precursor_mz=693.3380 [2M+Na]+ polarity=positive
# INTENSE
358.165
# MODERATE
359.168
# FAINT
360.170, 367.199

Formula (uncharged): C19H21N5O. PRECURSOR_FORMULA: C38H42N10NaO2+. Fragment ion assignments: 358.165 C19H21N5NaO+. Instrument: Bruker timsTOF Pro 2. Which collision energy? 20/40/60 eV combined. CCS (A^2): 264.4.
